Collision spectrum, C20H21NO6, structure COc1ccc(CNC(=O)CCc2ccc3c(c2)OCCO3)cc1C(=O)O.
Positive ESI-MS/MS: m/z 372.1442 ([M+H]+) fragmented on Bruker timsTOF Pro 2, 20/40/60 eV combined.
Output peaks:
strong (>30%): 354.1342 [C20H20NO5+] 165.0555 [C9H9O3+] 133.0293 [C8H5O2+]
medium (5-30%): 191.0711 [C11H11O3+] 164.0714 [C9H10NO2+] 149.0603 [C9H9O2+] 105.0342 [C7H5O+] 77.0394 [C6H5+]
weak (<5%): 372.1444 [C20H22NO6+]
